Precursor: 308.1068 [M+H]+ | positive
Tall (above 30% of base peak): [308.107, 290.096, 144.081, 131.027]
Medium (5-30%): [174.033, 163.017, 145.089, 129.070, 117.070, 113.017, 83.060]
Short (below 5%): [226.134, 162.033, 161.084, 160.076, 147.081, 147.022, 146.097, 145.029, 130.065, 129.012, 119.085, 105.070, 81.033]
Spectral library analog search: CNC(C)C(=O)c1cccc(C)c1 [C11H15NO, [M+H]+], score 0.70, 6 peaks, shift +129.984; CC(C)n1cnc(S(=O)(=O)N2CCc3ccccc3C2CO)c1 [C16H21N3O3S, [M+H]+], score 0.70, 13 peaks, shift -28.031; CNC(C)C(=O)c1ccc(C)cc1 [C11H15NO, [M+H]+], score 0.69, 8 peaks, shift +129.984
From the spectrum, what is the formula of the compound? C14H17N3O3S
Formula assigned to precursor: C14H18N3O3S+
Hydrogen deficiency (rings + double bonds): 8
Report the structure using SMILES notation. c1(S(=O)(=O)NCC2Cc3ccccc3CO2)cn(C)cn1
MS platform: Orbitrap ID-X
Which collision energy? NCE 20
